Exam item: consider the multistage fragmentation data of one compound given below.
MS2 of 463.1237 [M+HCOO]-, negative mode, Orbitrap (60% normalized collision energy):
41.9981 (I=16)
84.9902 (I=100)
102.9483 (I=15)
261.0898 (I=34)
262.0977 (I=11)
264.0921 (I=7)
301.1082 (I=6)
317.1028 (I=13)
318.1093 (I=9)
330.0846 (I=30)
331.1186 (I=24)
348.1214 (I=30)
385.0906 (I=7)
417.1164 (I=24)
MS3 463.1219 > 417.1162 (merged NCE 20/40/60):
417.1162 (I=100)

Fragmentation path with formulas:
C21H18F3N4O5- -(CH2O2)-> C20H16F3N4O3-
Which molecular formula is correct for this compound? C20H17F3N4O3. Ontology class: Organoheterocyclic compounds > Diazines > Pyrimidines and pyrimidine derivatives. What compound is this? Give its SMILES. O=C(NCCO)c1cccc(-c2cc(Nc3ccc(OC(F)(F)F)cc3)ncn2)c1. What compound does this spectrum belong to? GNF-5.
